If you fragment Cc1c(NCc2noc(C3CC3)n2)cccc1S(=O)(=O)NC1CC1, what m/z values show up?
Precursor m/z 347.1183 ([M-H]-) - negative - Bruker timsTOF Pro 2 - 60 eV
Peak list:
mz|Relative intensity
63.9620|0.114
64.9701|0.094
104.0522|0.068
109.0407|0.272
109.0462|0.058
115.0411|0.086
115.0489|0.074
115.0539|0.065
116.0500|0.825
117.0582|0.600
118.0655|1.000
131.0371|0.143
131.0610|0.135
132.0472|0.094
158.0875|0.060
171.0933|0.068
180.0105|0.160
195.0228|0.149
195.0278|0.068
CCS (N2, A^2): 180.9
